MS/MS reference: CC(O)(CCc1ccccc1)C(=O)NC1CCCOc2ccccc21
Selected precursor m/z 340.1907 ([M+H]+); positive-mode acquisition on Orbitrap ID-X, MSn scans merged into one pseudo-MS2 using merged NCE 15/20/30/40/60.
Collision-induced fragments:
65.0385;12% C5H5+ | 79.0541;6% C6H7+ | 91.0541;85% C7H7+ | 95.0491;12% C6H7O+ | 107.0490;25% C7H7O+ | 119.0853;15% C9H11+ | 131.0854;10% C10H11+ | 132.0568;8% C9H8O+ | 147.0804;100% C10H11O+ | 149.0961;16% C10H13O+ | 176.1071;19% C11H14NO+ | 194.1176;30% C11H16NO2+
